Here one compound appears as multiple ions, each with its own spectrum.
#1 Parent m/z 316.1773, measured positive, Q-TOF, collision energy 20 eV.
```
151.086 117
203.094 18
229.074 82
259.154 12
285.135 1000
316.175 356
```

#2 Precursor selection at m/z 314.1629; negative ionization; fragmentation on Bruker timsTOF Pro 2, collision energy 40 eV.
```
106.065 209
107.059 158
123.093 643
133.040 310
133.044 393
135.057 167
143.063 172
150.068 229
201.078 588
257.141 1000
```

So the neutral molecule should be 315.1700 from 316.1773 as [M+H]+, 315.1702 from 314.1629 as [M-H]-.
Q: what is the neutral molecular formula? C16H21N5O2
Assign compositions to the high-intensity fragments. from the [M+H]+ precursor, 285.135 C15H17N4O2+, 229.074 C11H9N4O2+, 151.086 C8H11N2O+
Can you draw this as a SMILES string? CNC(=O)Nc1ccc(NC(=O)c2cnn(CC(C)C)c2)cc1
